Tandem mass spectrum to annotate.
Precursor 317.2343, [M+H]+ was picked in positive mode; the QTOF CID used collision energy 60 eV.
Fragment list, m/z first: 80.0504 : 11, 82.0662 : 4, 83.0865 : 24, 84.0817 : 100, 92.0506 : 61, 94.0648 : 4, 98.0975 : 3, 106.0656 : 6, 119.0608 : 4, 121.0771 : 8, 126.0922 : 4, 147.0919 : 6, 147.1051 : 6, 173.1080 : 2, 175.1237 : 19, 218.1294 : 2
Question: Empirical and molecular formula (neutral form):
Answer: C18H28N4O
Question: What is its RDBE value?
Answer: 7
Question: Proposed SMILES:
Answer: CC1(C)CCCN1C(=O)NC1CCN(Cc2ccncc2)CC1
